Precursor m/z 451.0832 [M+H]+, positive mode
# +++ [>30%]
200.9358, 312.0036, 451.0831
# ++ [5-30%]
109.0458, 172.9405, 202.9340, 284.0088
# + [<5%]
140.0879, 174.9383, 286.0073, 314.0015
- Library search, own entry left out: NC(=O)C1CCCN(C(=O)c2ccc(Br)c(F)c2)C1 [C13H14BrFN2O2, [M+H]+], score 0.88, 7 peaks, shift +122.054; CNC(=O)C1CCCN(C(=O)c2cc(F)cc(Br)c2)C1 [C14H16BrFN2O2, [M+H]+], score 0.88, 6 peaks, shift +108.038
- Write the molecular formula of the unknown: C21H21BrF2N2O2
- Can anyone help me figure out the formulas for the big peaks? 312.0036 C13H12BrFNO2+
- SMILES: CN(Cc1cccc(F)c1)C(=O)C1CCCN(C(=O)c2ccc(Br)c(F)c2)C1
- Record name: 1-(4-bromo-3-fluorobenzoyl)-N-[(3-fluorophenyl)methyl]-N-methylpiperidine-3-carboxamide
- Instrument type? Bruker timsTOF Pro 2
- Which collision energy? 20/40/60 eV combined
- Collision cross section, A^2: 199.2
